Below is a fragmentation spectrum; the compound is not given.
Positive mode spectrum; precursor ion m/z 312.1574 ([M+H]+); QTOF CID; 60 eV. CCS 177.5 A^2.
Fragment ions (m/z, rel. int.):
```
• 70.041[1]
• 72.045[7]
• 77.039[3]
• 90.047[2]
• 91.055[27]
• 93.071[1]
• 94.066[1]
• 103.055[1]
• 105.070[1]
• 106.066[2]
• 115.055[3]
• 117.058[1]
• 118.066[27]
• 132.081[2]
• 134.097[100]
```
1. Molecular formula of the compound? C15H17N7O
2. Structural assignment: CN(C)C(=O)C(c1ccccc1)n1cc(Cn2cncn2)nn1
